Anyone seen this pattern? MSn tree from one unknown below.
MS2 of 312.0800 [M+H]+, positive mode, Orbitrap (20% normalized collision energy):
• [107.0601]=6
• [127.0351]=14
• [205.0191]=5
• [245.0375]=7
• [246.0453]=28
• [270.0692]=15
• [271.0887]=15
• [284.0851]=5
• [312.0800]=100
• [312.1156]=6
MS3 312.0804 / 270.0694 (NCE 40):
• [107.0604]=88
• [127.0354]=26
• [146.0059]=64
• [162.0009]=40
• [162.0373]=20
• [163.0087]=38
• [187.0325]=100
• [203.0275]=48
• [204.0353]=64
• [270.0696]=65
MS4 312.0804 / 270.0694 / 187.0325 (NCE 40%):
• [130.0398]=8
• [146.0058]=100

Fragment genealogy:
C16H14N3O2S+, minus C2H2O gives C14H12N3OS+, minus C4H5NO gives C10H7N2S+
FORMULA	C16H13N3O2S
CLASS	Organoheterocyclic compounds > Thienopyrimidines
SMILES	O=c1c2c(-c3ccc(C)o3)csc2nc(C)n1-n1cccc1
